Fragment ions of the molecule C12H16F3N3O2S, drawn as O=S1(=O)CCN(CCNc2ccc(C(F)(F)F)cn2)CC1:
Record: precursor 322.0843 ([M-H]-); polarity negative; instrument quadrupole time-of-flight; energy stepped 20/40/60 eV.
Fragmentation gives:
# 30-100%
204.0755 [C8H9F3N3-]; 230.0914 [C10H11F3N3-]; 258.1230 [C12H15F3N3-]; 322.0846 [C12H15F3N3O2S-]
# 5-30%
78.9862 [CH3O2S-]; 161.0329 [C6H4F3N2-]; 168.0500; 216.0750 [C9H9F3N3-]
